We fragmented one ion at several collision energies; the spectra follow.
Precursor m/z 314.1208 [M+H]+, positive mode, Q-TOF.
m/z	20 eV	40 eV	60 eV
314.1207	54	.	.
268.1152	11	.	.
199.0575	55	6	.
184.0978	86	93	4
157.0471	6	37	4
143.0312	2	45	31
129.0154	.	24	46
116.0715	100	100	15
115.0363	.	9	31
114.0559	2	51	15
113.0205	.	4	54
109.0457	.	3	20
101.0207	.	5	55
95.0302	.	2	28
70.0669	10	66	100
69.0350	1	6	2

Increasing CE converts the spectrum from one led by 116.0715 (C5H10NO2+) to one led by 70.0669 (C4H8N+).
Elemental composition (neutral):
C15H17F2NO4
Structure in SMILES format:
O=C(O)C1CCCN1C(=O)CCCOc1ccc(F)cc1F
